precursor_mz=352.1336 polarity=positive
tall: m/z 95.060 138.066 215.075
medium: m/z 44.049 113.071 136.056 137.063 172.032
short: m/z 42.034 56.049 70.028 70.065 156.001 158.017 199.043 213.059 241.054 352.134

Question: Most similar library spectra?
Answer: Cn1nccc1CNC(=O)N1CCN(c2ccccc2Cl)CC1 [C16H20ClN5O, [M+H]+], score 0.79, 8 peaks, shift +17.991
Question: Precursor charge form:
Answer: [M+H]+
Question: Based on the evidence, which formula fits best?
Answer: C16H19ClFN5O
Question: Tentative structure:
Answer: Cc1cc(CNC(=O)N2CCN(c3ccc(F)cc3Cl)CC2)n[nH]1
Question: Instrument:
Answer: Orbitrap ID-X
Question: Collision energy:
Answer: stepped or merged NCE 15/20/30/60
